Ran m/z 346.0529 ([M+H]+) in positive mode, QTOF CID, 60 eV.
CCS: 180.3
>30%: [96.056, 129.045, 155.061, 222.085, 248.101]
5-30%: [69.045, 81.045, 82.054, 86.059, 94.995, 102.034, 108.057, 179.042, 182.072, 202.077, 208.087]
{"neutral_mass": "345.0453", "formula": "C12H15N3O5S2", "groups": "carboxylic acid; methoxy; aniline nitrogen; sulfonamide; thiophene; pyrazole", "smiles": "COCCn1cc(NS(=O)(=O)c2cc(C)c(C(=O)O)s2)cn1"}
